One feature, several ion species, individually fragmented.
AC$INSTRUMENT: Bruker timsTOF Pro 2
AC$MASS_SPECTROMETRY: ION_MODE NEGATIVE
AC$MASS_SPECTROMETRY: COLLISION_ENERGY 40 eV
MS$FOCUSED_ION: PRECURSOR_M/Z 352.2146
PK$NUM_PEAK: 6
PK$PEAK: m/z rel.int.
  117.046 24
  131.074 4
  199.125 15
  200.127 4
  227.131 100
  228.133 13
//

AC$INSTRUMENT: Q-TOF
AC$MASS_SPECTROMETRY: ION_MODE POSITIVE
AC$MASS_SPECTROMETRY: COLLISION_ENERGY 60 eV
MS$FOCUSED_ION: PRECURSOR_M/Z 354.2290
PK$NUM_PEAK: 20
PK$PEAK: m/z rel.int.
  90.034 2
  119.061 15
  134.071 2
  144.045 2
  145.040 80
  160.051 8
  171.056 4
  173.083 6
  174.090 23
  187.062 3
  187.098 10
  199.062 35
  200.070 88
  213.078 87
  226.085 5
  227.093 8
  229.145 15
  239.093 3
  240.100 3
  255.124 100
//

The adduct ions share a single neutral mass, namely 353.2219 from 352.2146 as [M-H]-; 353.2217 from 354.2290 as [M+H]+.
{"formula": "C20H27N5O", "fragments": "from the [M-H]- precursor, 227.131 C13H15N4-; 199.125 C13H15N2-; 117.046 C7H5N2-", "smiles": "O=C(Nc1ccc(-c2nnc3n2CCCCC3)cc1)NC1CCCCC1", "name": "3-cyclohexyl-1-(4-{5H,6H,7H,8H,9H-[1,2,4]triazolo[4,3-a]azepin-3-yl}phenyl)urea"}
